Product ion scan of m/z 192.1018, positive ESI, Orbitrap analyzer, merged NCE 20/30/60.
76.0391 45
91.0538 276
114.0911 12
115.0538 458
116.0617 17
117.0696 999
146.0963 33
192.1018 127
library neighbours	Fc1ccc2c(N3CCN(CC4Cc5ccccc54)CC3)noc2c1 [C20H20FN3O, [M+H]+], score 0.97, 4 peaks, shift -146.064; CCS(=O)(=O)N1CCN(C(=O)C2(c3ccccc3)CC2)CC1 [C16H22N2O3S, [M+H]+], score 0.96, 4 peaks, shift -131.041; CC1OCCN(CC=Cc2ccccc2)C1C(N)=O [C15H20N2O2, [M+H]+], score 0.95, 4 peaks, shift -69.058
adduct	[M+H]+
formula	C11H13NO2
precursor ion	C11H14NO2+
fragments	146.0963 C10H12N+, 117.0696 C9H9+, 115.0538 C9H7+, 91.0538 C7H7+, 76.0391 C2H6NO2+
rdbe	6
smiles	O=C(O)CNC1Cc2ccccc2C1
